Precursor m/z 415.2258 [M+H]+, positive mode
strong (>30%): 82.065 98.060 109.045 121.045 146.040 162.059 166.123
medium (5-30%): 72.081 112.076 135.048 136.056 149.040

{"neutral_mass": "414.2180", "candidate_formulas": "C21H27FN6O2 (+1.4 ppm), C25H31FO4 (-5.1 ppm), C16H34N2O10 (-6.8 ppm), C15H34N4O7S (+8.9 ppm), C23H36F2S2 (-10.0 ppm); 89 CHNOPSFCl formulas within 10 ppm", "formula": "C21H27FN6O2", "precursor_ion": "C21H28FN6O2+", "fragments": "166.123 C10H16NO+, 146.040 C9H5FN+, 98.060 C5H8NO+", "diagnostic_ions": "109.045 = fluorobenzyl", "smiles": "Cc1nnnn1C(Cc1ccc(F)cc1)C(=O)N1CCC(C(=O)N2CCCC2)CC1", "instrument": "Bruker timsTOF Pro 2", "collision_energy": "60 eV", "ccs": "197.2"}
